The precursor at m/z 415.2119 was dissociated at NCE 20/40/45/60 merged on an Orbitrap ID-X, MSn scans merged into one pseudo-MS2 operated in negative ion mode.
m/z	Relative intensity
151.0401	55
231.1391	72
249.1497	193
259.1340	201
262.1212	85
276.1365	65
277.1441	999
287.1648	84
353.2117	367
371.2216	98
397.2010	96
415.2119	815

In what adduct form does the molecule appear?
[M-H]-
Predicted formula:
C24H32O6
Major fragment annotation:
371.2216 C23H31O4-; 353.2117 C23H29O3-; 277.1441 C16H21O4-; 259.1340 C16H19O3-; 249.1497 C15H21O3-
Rings/DBs:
9
What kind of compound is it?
Lipids and lipid-like molecules / Steroids and steroid derivatives
Annotation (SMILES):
CC12CCC(O)CC1CCC1C2C(=O)C(O)C2(C)C(c3ccc(=O)oc3)CCC12O
Known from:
Bufo gargarizans, Bufo bufo
